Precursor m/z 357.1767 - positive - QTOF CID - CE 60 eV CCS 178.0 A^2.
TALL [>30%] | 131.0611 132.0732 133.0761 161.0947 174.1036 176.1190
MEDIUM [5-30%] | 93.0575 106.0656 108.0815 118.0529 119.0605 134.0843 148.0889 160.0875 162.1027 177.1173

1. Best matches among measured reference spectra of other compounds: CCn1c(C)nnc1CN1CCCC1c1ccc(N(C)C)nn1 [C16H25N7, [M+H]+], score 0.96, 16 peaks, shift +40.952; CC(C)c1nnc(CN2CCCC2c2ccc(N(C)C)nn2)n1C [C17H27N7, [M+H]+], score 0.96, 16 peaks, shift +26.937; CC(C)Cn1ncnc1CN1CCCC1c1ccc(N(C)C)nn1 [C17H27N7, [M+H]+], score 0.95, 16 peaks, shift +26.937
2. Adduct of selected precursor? [M+H]+
3. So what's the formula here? C14H19F3N8
4. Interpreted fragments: 162.1027 C9H12N3+; 133.0761 C8H9N2+; 131.0611 C8H7N2+
5. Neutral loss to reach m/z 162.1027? C5H8F3N5
6. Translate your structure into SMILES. CN(C)c1ccc(C2CCCN2Cc2nnnn2CC(F)(F)F)nn1
